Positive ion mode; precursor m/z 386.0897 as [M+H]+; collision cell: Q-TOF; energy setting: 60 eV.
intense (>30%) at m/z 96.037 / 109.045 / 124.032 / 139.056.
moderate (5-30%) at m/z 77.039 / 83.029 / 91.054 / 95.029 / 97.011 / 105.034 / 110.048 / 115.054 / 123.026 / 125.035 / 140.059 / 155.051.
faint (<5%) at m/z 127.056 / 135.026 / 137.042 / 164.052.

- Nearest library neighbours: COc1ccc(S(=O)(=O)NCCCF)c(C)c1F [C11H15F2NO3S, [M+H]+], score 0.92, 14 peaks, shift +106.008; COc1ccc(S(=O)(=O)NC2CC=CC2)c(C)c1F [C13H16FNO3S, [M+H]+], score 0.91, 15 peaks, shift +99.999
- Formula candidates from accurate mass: C17H20FNO4S2 (+1.7 ppm), C14H16ClF4N3O3 (+2.1 ppm), C20H11N5O4 (+3.4 ppm), C15H20N3O5PS (-9.6 ppm); 159 CHNOPSFCl formulas within 10 ppm
- Molecular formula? C17H20FNO4S2
- Formula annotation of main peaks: 139.056 C8H8FO+, 124.032 C7H5FO+, 109.045 C7H6F+, 105.034 C7H5O+, 97.011 C5H5S+, 96.037 C6H5F+, 91.054 C7H7+, 77.039 C6H5+
- Signature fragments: 109.045 = fluorobenzyl; 77.039 = phenyl
- 2D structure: COc1ccc(S(=O)(=O)N2CC(CO)C(c3ccsc3)C2)c(C)c1F
